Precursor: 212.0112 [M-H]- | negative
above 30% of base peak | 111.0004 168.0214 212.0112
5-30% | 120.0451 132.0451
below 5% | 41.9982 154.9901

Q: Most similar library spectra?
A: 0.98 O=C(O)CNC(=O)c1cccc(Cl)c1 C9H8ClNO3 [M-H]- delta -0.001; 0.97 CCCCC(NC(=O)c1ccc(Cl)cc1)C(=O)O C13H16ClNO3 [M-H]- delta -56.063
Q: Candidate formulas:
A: C4H9Cl2N5O (+0.3 ppm), C7H10ClF2NS (-2.7 ppm), C8H8NO4P (-2.9 ppm), C9H8ClNO3 (-3.7 ppm), C10H3N3O3 (+4.9 ppm); 7 CHNOPSFCl formulas within 5 ppm
Q: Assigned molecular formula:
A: C9H8ClNO3
Q: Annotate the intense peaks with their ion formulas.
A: 168.0214 C8H7ClNO-, 132.0451 C8H6NO-, 120.0451 C7H6NO-, 111.0004 C6H4Cl-
Q: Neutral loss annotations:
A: CO2 (carbon dioxide) to 168.0214
Q: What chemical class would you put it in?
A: Organic acids and derivatives / Carboxylic acids and derivatives
Q: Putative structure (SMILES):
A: O=C(O)CNC(=O)c1ccc(Cl)cc1
Q: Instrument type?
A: Orbitrap ID-X
Q: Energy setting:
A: NCE 20/30/60 merged
